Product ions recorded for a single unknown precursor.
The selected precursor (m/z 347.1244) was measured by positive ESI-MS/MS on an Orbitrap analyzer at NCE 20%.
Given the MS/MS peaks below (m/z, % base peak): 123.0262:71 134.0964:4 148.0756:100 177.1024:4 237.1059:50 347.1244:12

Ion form [M+H]+; neutral M computed as 347.1244 - 1.0073 = 346.1171.
43 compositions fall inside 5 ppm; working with C18H22N2OS2 (-0.7 ppm; RDBE 9).
Explained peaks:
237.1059 C12H17N2OS+, loss of C6H6S
177.1024 C10H13N2O+, loss of C8H10S2
148.0756 C9H10NO+, loss of C9H13NS2
134.0964 C9H12N+, loss of C9H11NOS2
123.0262 C7H7S+, loss of C11H16N2OS
Substructure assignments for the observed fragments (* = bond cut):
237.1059 *CN(CCS*)C(=O)c1cccc(N(C)C)c1
148.0756 *C(=O)c1cccc(N(C)C)c1
123.0262 *CCC(*)c1cccs1
Formula C18H22N2OS2 - structure CN(C)c1cccc(C(=O)N2CCSC(c3cccs3)CC2)c1.
